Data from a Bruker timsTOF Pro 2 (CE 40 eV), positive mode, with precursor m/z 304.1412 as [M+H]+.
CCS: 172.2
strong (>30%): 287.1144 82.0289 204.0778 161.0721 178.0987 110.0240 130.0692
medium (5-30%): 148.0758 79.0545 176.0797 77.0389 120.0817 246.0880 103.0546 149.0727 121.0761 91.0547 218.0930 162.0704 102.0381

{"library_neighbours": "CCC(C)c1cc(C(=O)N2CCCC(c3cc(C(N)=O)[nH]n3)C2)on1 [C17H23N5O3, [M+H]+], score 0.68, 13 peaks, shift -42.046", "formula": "C14H17N5O3", "fragments": "287.1144 C14H15N4O3+, 204.0778 C10H10N3O2+, 178.0987 C9H12N3O+, 161.0721 C9H9N2O+, 82.0289 C4H4NO+", "smiles": "Cc1cc(C(=O)N2CCCC(c3cc(C(N)=O)[nH]n3)C2)on1"}
